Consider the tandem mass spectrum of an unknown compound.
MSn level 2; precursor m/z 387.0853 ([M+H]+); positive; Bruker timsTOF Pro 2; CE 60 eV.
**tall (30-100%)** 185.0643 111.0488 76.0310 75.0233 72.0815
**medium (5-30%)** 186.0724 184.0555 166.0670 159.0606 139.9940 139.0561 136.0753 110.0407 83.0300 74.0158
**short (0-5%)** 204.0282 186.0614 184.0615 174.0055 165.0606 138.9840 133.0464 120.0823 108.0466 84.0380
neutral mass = 386.0770
precursor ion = C16H20FN2O4S2+
fragments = 204.0282 C11H7FNS+; 165.0606 C9H11NS+; 110.0407 C6H5FN+; 76.0310 C6H4+; 75.0233 C6H3+; 72.0815 C4H10N+
formula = C16H19FN2O4S2
rdbe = 8
groups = aniline nitrogen, sulfonamide, benzene ring, aryl fluoride
smiles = CCN(CC)S(=O)(=O)c1ccc(S(=O)(=O)Nc2cccc(F)c2)cc1
